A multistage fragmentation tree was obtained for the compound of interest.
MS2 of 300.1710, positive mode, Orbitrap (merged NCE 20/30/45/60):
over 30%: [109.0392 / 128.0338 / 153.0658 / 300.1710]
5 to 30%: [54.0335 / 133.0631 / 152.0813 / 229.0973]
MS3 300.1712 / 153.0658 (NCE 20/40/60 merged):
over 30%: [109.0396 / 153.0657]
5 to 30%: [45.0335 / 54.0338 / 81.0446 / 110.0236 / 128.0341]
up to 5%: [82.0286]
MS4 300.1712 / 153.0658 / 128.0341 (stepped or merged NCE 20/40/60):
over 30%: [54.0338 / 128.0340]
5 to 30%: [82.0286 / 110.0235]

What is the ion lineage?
C17H22N3O2+, minus C10H13N gives C7H9N2O2+
adduct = [M+H]+
formula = C17H21N3O2
smiles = CCC1CN(c2ccccc2)CCN1C(=O)c1coc(C)n1
